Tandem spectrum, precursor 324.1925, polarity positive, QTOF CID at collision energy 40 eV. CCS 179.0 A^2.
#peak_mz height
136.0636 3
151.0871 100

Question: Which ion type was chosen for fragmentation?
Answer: [M+H]+
Question: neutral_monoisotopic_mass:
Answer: 323.1845
Question: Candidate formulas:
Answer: C16H25N3O4 (+2.2 ppm), C14H30FN3S2 (-4.0 ppm), C14H24F3N3O2 (+9.8 ppm); 23 CHNOPSFCl formulas within 10 ppm
Question: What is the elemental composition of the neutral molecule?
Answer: C16H25N3O4
Question: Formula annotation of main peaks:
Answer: 151.0871 C8H11N2O+
Question: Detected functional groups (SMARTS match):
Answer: carboxylic acid, amide, pyrazole
Question: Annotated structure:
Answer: CC(C)c1cc(C(=O)N(CCC(=O)O)C2CCOCC2)nn1C
